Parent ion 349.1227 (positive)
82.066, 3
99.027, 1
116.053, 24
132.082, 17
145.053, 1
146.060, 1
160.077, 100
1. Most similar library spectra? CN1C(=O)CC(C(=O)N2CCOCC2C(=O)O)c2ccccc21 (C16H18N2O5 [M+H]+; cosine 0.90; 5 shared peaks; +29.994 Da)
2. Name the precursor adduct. [M+H]+
3. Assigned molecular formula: C17H20N2O4S
4. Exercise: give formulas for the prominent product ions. 160.077 C10H10NO+, 132.082 C9H10N+, 116.053 C5H10NS+, 82.066 C5H8N+
5. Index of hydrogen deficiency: 9
6. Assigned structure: c1cccc2c1N(C)C(=O)CC2C(=O)NC1(C(=O)O)CCSCC1
7. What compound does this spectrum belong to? 4-(1-methyl-2-oxo-1,2,3,4-tetrahydroquinoline-4-amido)thiane-4-carboxylic acid
8. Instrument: Bruker timsTOF Pro 2
9. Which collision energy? 40 eV
10. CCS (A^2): 176.4
